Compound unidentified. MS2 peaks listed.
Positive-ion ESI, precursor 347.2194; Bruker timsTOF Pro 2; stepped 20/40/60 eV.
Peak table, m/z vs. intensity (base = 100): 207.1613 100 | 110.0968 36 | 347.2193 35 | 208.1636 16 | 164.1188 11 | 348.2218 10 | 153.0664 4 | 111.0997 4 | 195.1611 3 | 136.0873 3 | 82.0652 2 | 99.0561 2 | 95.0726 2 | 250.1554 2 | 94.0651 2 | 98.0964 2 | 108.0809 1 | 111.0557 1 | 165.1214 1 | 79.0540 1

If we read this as [M+H]+, the neutral should be 347.2194 - 1.0073 = 346.2121 Da.
Against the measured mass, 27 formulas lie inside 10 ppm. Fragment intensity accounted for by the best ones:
C17H26N6O2 +1.2 ppm, 93%
C14H27FN6O3 -2.1 ppm, 92%
C15H31N4O3P -3.6 ppm, 92%
C14H30N6O2S -8.6 ppm, 92%
Result: C17H26N6O2 (+1.2 ppm, RDBE 8). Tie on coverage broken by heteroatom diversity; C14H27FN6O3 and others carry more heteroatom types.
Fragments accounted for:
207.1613 C11H19N4+, loss of C6H8N2O2
164.1188 C9H14N3+, loss of C8H13N3O2
153.0664 C7H9N2O2+, loss of C10H18N4
110.0968 C7H12N+, loss of C10H15N5O2
These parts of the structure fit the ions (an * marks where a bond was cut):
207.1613 *CN1CCCC(Cn2nc(C)nc2C)C1
153.0664 *CCC(=O)Nc1cc(C)on1
All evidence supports C17H26N6O2 with the connectivity C(C1CCCN(CCC(=O)Nc2cc(C)on2)C1)n1nc(C)nc1C.
